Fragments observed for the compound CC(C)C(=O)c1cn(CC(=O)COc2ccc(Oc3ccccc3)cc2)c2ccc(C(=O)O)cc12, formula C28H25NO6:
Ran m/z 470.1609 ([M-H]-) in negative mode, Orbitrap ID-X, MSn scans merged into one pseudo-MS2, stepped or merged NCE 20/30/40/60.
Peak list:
- >30%: 108.0217 [C6H4O2-] / 186.0923 [C12H12NO-] / 230.0817 [C13H12NO3-]
- 5-30%: 115.0427 [C8H5N-] / 143.0377 [C9H5NO-] / 159.0325 [C9H5NO2-] / 185.0607 [C12H9O2-] / 470.1595 [C28H24NO6-]
- <5%: 114.0349 [C8H4N-] / 116.0506 [C8H6N-] / 284.0919 [C16H14NO4-]
